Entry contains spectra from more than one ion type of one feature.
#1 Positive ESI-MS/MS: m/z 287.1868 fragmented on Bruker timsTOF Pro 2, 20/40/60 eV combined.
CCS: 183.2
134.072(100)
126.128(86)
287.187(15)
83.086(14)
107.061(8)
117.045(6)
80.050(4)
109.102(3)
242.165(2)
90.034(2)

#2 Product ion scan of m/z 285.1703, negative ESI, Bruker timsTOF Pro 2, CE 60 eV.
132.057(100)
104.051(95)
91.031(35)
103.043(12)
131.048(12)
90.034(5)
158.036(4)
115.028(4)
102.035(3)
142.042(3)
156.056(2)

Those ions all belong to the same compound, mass 286.1795 from 287.1868 as [M+H]+; 286.1776 from 285.1703 as [M-H]-.
Q: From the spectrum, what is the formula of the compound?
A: C16H22N4O
Q: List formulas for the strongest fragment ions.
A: from the [M+H]+ precursor, 134.072 C7H8N3+; 126.128 C8H16N+; 117.045 C7H5N2+; 107.061 C6H7N2+; 83.086 C6H11+
Q: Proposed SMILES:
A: NC(CC1CCCCC1)C(=O)Nc1ccc2c[nH]nc2c1
